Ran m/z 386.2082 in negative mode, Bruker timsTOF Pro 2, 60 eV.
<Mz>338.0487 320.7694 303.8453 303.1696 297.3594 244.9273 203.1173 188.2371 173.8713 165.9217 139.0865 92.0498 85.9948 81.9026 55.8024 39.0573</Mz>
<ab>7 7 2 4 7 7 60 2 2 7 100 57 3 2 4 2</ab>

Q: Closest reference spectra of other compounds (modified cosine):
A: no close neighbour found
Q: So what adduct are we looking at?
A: [M-H]-
Q: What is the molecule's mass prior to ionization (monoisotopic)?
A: 387.2158
Q: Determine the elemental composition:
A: C21H29N3O4
Q: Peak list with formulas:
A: 303.1696 C17H23N2O3-; 203.1173 C12H15N2O-; 139.0865 C7H11N2O-; 92.0498 C6H6N-
Q: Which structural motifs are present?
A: carboxylic acid; amide; urea; benzene ring; piperidine; pyrrolidine
Q: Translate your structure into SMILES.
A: CC(Cc1ccc(NC(=O)C2CCCN(C(=O)N3CCCC3)C2)cc1)C(=O)O
Q: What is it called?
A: 2-methyl-3-{4-[1-(pyrrolidine-1-carbonyl)piperidine-3-amido]phenyl}propanoic acid
